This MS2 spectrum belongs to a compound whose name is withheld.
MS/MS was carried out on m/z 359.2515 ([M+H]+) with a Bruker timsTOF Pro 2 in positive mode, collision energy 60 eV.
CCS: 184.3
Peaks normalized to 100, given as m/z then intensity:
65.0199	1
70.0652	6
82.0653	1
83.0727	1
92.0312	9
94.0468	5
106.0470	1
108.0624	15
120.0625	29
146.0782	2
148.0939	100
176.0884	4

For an [M+H]+ ion, the uncharged species has mass 359.2515 - 1.0073 = 358.2442 Da.
formula_candidates=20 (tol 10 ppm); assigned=C19H32F2N2O2; error=+2.9 ppm; rdbe=4
What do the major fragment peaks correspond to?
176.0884 C8H12F2NO+, loss of C11H21NO
148.0939 C7H12F2N+, loss of C12H21NO2
120.0625 C5H8F2N+, loss of C14H25NO2
108.0624 C4H8F2N+, loss of C15H25NO2
94.0468 C3H6F2N+, loss of C16H27NO2
92.0312 C3H4F2N+, loss of C16H29NO2
70.0652 C4H8N+, loss of C15H25F2NO2; pyrrolinium (proline/pyrrolidine immonium)
Fragmentation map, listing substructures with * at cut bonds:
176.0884 *C(=O)C1CCCN(CC(F)F)C1
148.0939 *C1CCCN(CC(F)F)C1
70.0652 *C1CCCN1*
The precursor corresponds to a C19H32F2N2O2 species with structure C1(C(=O)N2CCCC2C2CCCCC2(C)O)CCCN(CC(F)F)C1.
Isomers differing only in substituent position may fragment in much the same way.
